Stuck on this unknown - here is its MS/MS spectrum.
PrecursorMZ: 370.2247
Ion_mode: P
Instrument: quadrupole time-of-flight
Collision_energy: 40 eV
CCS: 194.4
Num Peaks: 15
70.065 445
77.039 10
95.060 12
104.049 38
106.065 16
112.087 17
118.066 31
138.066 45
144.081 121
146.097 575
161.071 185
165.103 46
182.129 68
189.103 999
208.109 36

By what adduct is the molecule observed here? [M+H]+. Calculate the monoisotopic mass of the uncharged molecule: 369.2165. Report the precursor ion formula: C20H28N5O2+. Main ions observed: 189.103 C11H13N2O+; 161.071 C9H9N2O+; 146.097 C10H12N+; 144.081 C10H10N+; 70.065 C4H8N+. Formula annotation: C20H27N5O2. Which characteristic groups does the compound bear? aniline nitrogen, urea, benzene ring, pyrrolidine. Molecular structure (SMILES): CC(C)c1nc(C2CCCN2C(=O)NC2CCN(c3ccccc3)C2)no1. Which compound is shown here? N-(1-phenylpyrrolidin-3-yl)-2-[5-(propan-2-yl)-1,2,4-oxadiazol-3-yl]pyrrolidine-1-carboxamide.
